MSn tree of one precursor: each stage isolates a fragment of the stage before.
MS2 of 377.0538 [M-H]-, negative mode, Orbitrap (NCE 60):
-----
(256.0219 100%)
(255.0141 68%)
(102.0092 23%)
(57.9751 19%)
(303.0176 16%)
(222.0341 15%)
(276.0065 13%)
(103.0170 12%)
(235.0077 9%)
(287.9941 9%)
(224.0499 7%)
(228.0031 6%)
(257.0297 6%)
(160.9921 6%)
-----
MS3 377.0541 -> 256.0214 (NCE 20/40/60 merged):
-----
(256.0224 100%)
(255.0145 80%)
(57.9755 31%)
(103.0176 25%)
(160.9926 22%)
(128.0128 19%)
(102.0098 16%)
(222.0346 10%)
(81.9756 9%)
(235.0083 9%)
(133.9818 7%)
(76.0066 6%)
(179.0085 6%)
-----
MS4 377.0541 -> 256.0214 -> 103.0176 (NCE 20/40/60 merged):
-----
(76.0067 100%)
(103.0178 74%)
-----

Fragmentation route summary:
C16H14FN4O2S2- -(C7H4FN)-> C9H10N3O2S2-
FORMULA: C16H15FN4O2S2
SMILES: CCOC(=O)c1sc2nc(SC)nc(Nc3ccc(F)cc3)c2c1N
